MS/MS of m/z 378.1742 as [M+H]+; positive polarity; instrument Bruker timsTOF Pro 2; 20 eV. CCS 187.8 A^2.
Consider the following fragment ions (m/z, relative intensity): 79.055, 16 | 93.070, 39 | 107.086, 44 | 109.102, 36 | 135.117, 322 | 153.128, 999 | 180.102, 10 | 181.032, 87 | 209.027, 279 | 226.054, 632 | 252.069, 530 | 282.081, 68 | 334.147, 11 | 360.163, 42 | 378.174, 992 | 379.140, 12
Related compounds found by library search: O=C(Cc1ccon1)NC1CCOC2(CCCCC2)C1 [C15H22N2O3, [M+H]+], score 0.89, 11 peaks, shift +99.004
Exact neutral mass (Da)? 377.1661
Candidate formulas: C17H28FNO5S (-0.8 ppm), C10H28N5O8P (-1.7 ppm), C11H29FN5O4PS (+1.9 ppm), C20H27NO4S (+2.2 ppm), C16H31Cl2F2NO2 (-8.1 ppm); 74 CHNOPSFCl formulas within 10 ppm
State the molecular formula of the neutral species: C20H27NO4S
Peak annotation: 252.069 C12H14NO3S+; 226.054 C10H12NO3S+; 209.027 C10H9O3S+; 153.128 C10H17O+; 135.117 C10H15+
Substructures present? amide; sulfone; benzene ring
Suggested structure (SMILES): c1ccc2c(c1)C(C(=O)NC1CCOC3(CCCCC3)C1)CCS2(=O)=O
Identify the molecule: N-{1-oxaspiro[5.5]undecan-4-yl}-1,1-dioxo-3,4-dihydro-2H-1lambda6-benzothiopyran-4-carboxamide
